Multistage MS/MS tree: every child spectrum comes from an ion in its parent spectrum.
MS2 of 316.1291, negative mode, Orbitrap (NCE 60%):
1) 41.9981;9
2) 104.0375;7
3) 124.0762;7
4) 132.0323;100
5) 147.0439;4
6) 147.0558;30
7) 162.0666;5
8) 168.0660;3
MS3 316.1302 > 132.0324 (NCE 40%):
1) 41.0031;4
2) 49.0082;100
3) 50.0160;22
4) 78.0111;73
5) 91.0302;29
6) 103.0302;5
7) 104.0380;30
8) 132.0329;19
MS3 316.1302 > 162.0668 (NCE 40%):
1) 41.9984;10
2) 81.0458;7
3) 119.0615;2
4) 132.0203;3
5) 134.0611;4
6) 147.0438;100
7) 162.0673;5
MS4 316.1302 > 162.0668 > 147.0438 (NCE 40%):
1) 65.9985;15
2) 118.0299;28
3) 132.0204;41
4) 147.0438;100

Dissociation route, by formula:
C16H18N3O4- -(C9H14NO3)-> C7H4N2O-
C16H18N3O4- -(C8H10O3)-> C8H8N3O- -(CH3)-> C7H5N3O-
Adduct: [M-H]-
Formula: C16H19N3O4
Smiles: Cn1cc(C(=O)NC2CCC(C(=O)O)CC2)c(-c2ccco2)n1
